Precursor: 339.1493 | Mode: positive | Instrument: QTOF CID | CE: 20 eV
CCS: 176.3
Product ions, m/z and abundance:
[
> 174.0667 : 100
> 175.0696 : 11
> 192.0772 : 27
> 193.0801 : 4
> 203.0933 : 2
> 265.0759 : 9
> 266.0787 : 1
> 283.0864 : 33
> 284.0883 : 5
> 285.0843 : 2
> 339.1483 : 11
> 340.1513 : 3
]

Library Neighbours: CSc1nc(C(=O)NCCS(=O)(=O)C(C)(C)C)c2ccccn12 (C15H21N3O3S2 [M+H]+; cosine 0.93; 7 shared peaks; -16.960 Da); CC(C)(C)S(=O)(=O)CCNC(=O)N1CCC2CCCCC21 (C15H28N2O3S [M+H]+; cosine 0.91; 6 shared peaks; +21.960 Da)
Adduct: [M+H]+
Candidate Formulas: C15H22N4O3S (+2.3 ppm), C13H24F5O2P (-4.1 ppm), C20H22N2OS (-9.6 ppm); 53 CHNOPSFCl formulas within 10 ppm
Formula: C15H22N4O3S
Smiles: Cn1ncc(C(=O)NCCS(=O)(=O)C(C)(C)C)c1-n1cccc1
